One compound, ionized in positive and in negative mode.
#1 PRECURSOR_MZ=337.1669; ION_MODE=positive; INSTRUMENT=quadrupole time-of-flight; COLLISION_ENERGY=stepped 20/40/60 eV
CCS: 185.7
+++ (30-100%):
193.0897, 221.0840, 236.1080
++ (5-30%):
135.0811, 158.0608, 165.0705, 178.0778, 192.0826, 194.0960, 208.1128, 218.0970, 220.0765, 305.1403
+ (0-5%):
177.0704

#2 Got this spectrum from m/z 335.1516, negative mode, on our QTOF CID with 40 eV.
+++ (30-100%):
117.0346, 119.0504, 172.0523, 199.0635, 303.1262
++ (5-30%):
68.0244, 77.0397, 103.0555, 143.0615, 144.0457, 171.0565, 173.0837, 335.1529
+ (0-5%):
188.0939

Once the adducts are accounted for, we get 336.1596 from 337.1669 as [M+H]+; 336.1589 from 335.1516 as [M-H]-.
1. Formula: C19H20N4O2
2. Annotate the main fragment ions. from the [M+H]+ precursor, 236.1080 C16H14NO+; 221.0840 C13H9N4+; 220.0765 C15H10NO+; 194.0960 C14H12N+; 193.0897 C14H11N+
3. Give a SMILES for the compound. COC(C)(C(=O)Nc1cccc(Cn2cncn2)c1)c1ccccc1
4. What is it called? 2-methoxy-2-phenyl-N-{3-[(1H-1,2,4-triazol-1-yl)methyl]phenyl}propanamide
